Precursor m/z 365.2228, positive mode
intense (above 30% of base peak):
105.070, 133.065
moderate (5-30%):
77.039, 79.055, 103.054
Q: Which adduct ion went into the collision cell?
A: [M+H]+
Q: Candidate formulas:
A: C23H28N2O2 (+1.2 ppm), C20H29FN2O3 (-1.9 ppm), C13H26F2N8O2 (+2.3 ppm), C18H26F2N6 (-8.7 ppm), C15H29FN4O5 (+9.1 ppm); 35 CHNOPSFCl formulas within 10 ppm
Q: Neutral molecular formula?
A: C23H28N2O2
Q: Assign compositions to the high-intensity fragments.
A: 133.065 C9H9O+, 105.070 C8H9+, 77.039 C6H5+
Q: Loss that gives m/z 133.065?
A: C14H20N2O
Q: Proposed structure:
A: Cc1cccc(C(=O)NC2(C)CCN(C(=O)c3cccc(C)c3C)C2)c1C
Q: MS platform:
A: Bruker timsTOF Pro 2
Q: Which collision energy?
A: 60 eV
Q: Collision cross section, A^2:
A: 194.6
